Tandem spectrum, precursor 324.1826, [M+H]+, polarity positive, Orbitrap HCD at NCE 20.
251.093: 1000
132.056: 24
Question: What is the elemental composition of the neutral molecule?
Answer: C18H21N5O
Question: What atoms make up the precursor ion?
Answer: C18H22N5O+
Question: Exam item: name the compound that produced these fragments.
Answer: N,N-diethyl-4-[({pyrazolo[1,5-a]pyrimidin-6-yl}methyl)amino]benzamide
Question: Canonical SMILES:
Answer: CCN(CC)C(=O)c1ccc(NCc2cnc3ccnn3c2)cc1
